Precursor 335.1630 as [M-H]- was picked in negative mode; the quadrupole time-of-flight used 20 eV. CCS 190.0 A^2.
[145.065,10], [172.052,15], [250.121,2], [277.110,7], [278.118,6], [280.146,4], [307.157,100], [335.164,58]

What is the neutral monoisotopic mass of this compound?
336.1699
Formula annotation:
C18H20N6O
State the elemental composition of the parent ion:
C18H19N6O-
Functional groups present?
amide; aniline nitrogen; benzene ring
Can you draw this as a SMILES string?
c1cc(N(C)CC)ccc1C(=O)Nc1cc(-n2cnnn2)ccc1C
Structure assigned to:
4-[ethyl(methyl)amino]-N-[2-methyl-5-(1H-1,2,3,4-tetrazol-1-yl)phenyl]benzamide
